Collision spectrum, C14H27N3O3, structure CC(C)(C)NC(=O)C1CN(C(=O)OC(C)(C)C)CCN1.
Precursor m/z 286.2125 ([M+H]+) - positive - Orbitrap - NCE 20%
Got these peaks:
"Ion m/z","Relative"
"230.1505","100"
"212.1399","5"
"186.1604","71"
"184.1448","5"
"174.0876","5"
"130.0975","7"
"129.0659","10"
"85.0759","16"
"74.0963","6"
